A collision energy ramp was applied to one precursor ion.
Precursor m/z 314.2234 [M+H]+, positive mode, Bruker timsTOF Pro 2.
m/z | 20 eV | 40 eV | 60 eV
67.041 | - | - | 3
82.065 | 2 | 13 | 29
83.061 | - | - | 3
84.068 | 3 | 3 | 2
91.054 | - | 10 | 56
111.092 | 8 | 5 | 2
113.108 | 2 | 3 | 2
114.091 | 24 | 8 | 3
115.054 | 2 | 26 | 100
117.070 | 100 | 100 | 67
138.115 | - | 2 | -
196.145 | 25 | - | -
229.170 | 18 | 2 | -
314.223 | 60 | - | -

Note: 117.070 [C9H9+] is the top peak at low CE, replaced by 115.054 [C9H7+] once the energy is high.
{"fragments": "229.170 C15H21N2+; 196.145 C10H18N3O+; 117.070 C9H9+; 115.054 C9H7+; 114.091 C6H12NO+; 91.054 C7H7+; 82.065 C5H8N+", "formula": "C19H27N3O", "smiles": "CC(C(=O)NC1CC1)N1CCN(CC=Cc2ccccc2)CC1"}
